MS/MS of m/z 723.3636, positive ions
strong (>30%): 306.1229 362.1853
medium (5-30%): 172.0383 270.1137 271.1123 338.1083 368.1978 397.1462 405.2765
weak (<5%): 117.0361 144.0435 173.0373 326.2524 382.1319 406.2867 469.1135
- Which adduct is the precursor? [2M+H]+
- Neutral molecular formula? C22H23N3O2
- How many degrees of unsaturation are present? 13
- Structure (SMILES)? CC(C)(C)N1CCN(C(=O)c2cc3ccccc3c(=O)[nH]2)c2ccccc21
- MS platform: Bruker timsTOF Pro 2
- Collision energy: stepped 20/40/60 eV
- Collision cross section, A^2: 275.5
